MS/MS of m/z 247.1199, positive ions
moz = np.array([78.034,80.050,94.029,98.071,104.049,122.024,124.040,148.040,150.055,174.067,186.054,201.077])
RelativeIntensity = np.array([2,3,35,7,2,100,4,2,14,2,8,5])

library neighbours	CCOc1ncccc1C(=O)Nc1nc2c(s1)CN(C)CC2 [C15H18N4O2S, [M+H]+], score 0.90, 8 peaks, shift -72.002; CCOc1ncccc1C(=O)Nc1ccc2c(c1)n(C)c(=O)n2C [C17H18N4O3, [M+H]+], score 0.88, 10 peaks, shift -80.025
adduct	[M+H]+
formula	C12H14N4O2
fragments	150.055 C8H8NO2+; 122.024 C6H4NO2+; 94.029 C5H4NO+
smiles	CCOc1ncccc1C(=O)Nc1ccn(C)n1
instrument	Bruker timsTOF Pro 2
collision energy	40 eV
